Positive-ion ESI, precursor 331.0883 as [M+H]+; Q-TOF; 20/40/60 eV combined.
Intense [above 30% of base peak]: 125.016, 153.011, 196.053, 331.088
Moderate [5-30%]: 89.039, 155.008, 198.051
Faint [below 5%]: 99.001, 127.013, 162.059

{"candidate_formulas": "C21H15O2P (+0.2 ppm), C10H20FN2O5PS (-1.3 ppm), C14H19ClN2O3S (+1.6 ppm), C11H19FO8S (+7.7 ppm), C8H17F2N6O2PS (-8.8 ppm); 84 CHNOPSFCl formulas within 10 ppm", "formula": "C14H19ClN2O3S", "fragments": "196.053 C10H11ClNO+; 89.039 C7H5+", "smiles": "Cc1c(Cl)cccc1C(=O)NCCN1CCS(=O)(=O)CC1"}
